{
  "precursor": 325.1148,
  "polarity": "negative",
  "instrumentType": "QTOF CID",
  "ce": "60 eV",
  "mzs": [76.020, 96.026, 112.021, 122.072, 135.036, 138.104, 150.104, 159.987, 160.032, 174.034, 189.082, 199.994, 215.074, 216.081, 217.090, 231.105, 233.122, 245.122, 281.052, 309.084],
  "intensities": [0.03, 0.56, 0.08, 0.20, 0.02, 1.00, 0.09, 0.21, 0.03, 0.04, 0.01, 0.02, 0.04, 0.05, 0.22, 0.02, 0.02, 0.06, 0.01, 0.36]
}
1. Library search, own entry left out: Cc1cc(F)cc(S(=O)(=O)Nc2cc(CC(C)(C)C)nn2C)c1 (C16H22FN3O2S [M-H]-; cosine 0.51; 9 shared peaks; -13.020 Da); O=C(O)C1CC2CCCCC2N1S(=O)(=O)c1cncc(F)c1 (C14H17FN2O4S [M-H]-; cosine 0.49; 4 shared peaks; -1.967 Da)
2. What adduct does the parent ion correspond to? [M-H]-
3. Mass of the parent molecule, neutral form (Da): 326.1213
4. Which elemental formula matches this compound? C14H19FN4O2S
5. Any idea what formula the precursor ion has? C14H18FN4O2S-
6. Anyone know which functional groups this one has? sulfonamide, pyridine, pyrazole, aryl fluoride
7. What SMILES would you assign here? CCn1nc(C(C)(C)C)cc1NS(=O)(=O)c1cncc(F)c1
